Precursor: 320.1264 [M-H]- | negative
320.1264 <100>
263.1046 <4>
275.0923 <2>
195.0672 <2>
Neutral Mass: 321.1338
Candidate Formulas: C16H15N7O (-0.4 ppm), C16H23N3S2 (+1.0 ppm), C13H24NO6P (-1.4 ppm), C15H25ClFNOS (+2.3 ppm), C13H16FN7O2 (-4.0 ppm); 20 CHNOPSFCl formulas within 5 ppm
Formula: C16H15N7O
Smiles: OCCn1cc(Nc2ccc3nnc(-c4ccccc4)n3n2)cn1
Instrument: Orbitrap ID-X
Collision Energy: NCE 20%
